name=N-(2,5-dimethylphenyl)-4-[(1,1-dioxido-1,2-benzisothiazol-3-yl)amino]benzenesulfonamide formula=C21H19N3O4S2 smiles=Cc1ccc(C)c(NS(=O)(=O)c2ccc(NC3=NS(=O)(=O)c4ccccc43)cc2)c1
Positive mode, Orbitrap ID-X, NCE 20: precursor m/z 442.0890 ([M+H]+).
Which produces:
(442.088, 100) [C21H20N3O4S2+]
(378.126, 38) [C21H20N3O2S+]
(321.001, 3)
(274.105, 4)
(137.083, 3)
(136.075, 11)
(121.088, 89) [C8H11N+]
(120.080, 47) [C8H10N+]
